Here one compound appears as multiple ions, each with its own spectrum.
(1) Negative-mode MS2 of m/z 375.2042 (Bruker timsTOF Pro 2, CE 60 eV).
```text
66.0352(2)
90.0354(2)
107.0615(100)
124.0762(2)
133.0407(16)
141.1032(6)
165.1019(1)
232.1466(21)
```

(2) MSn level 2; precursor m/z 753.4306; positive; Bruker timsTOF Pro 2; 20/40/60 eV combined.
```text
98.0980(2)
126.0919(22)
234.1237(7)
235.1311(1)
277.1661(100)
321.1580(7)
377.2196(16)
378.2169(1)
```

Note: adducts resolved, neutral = 376.2115 from 375.2042 as [M-H]-; 376.2117 from 753.4306 as [2M+H]+.
Formula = C19H28N4O4
Fragments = from the [2M+H]+ precursor, 277.1661 C14H21N4O2+; 234.1237 C12H16N3O2+; 126.0919 C7H12NO+
Smiles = CC1C(C(=O)Nc2cccc(NC(N)=O)c2)CCCN1C(=O)OC(C)(C)C
Name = tert-butyl (2R,3R)-3-{[3-(carbamoylamino)phenyl]carbamoyl}-2-methylpiperidine-1-carboxylate
